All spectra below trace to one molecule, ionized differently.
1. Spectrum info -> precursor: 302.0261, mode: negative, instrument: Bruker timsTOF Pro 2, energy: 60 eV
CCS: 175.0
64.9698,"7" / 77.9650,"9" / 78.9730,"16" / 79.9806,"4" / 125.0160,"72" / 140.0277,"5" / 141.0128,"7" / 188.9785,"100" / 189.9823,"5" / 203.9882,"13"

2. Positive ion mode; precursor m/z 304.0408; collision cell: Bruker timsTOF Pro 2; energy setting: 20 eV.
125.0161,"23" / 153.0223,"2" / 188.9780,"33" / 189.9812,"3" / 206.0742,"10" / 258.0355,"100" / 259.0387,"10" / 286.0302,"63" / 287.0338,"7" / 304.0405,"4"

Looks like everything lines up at 303.0334 from 302.0261 as [M-H]-; 303.0335 from 304.0408 as [M+H]+ neutral.
1. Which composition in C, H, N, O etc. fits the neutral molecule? C12H14ClNO4S
2. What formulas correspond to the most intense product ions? from the [M+H]+ precursor, 286.0302 C12H13ClNO3S+; 258.0355 C11H13ClNO2S+; 188.9780 C7H6ClO2S+; 125.0161 C7H6Cl+
3. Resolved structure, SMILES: Cc1c(Cl)cccc1S(=O)(=O)N1CCC(C(=O)O)C1
